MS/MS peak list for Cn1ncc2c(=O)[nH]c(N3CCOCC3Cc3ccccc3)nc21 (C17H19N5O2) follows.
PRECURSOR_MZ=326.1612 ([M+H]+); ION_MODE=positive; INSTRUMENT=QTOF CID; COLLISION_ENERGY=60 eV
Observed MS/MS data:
{"m_z": [149.0462, 177.0772, 190.0730, 124.0512, 115.0547, 122.0592, 178.0771, 91.0548, 117.0701, 204.0890, 121.0517, 107.0247, 123.0670, 163.0618, 176.0570, 164.0570], "i": [100, 66, 63, 52, 47, 35, 34, 33, 28, 25, 23, 21, 16, 15, 13, 12], "assignment": ["C6H5N4O+", "C8H9N4O+", "C8H8N5O+", "", "C9H7+", "", "", "C7H7+", "C9H9+", "C9H10N5O+", "C5H5N4+", "", "C5H7N4+", "C7H7N4O+", "C7H6N5O+", "C6H6N5O+"]}
